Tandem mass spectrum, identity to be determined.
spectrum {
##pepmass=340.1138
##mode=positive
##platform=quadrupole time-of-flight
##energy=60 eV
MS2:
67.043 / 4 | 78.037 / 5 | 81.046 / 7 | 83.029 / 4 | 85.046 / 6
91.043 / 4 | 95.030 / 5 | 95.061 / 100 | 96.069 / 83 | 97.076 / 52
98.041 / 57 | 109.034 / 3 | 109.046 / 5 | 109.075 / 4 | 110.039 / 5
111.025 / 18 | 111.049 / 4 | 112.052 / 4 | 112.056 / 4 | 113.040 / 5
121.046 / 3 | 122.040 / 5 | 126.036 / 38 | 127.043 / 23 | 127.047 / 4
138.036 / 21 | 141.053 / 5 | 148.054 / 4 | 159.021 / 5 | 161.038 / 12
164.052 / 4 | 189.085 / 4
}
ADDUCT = [M+H]+
FORMULA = C15H18FN3O3S
SMILES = Cc1n[nH]c(C)c1S(=O)(=O)Nc1cc(F)ccc1OCC1CC1
